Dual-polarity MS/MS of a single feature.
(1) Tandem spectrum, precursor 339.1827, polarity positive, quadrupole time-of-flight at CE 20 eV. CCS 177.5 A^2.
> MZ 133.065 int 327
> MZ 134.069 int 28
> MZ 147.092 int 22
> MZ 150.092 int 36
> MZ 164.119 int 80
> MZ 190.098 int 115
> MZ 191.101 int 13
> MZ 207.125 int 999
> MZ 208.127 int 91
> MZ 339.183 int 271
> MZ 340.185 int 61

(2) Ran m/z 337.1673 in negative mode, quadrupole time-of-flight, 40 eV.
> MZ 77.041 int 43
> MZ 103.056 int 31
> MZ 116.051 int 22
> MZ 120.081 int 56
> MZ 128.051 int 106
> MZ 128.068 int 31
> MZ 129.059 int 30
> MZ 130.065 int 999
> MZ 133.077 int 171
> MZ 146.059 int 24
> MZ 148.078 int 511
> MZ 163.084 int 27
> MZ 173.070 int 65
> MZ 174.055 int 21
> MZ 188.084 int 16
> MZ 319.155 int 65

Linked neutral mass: 338.1754 from 339.1827 as [M+H]+, 338.1746 from 337.1673 as [M-H]-
formula	C19H22N4O2
fragments	from the [M+H]+ precursor, 207.125 C10H15N4O+; 190.098 C10H12N3O+; 164.119 C9H14N3+; 150.092 C9H12NO+; 133.065 C9H9O+
smiles	O=C(NCCc1cnc(C2CC2)nc1)NC1c2ccccc2CC1O
name	1-[2-(2-cyclopropylpyrimidin-5-yl)ethyl]-3-[(1R,2S)-2-hydroxy-2,3-dihydro-1H-inden-1-yl]urea
